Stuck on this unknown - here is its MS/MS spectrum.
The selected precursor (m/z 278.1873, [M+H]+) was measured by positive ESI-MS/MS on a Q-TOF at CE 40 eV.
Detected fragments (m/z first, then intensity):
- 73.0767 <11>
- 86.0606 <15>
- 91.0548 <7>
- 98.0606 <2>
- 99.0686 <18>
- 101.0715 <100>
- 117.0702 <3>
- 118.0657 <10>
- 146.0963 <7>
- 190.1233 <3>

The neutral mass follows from [M+H]+ as 278.1873 - 1.0073 = 277.1800 Da.
10 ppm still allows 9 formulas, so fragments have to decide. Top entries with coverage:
C12H24FN3O3 -0.5 ppm, 83%
C15H23N3O2 +3.6 ppm, 100%
C12H27N3O2S -8.6 ppm, 83%
C8H20FN9O +9.2 ppm, 90%
best_formula=C15H23N3O2 ppm_error=+3.6 rdbe=6
What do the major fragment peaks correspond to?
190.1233 C12H16NO+, loss of C3H8N2O
146.0963 C10H12N+, loss of C5H12N2O2
118.0657 C8H8N+, loss of C7H16N2O2
101.0715 C4H9N2O+, loss of C11H15NO
99.0686 C5H9NO+, loss of C10H15N2O
91.0548 C7H7+, loss of C8H17N3O2; benzyl/tropylium
86.0606 C4H8NO+, loss of C11H16N2O
73.0767 C3H9N2+, loss of C12H15NO2
Substructure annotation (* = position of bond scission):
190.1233 *CC1OCCN(C)C1c1ccccc1
146.0963 *CCN(C)C(*)c1ccccc1
118.0657 *C(c1ccccc1)N(*)C
101.0715 *CN(C)CC(N)=O
The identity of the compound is CN(CC(N)=O)CC1OCCN(C)C1c1ccccc1, formula C15H23N3O2.
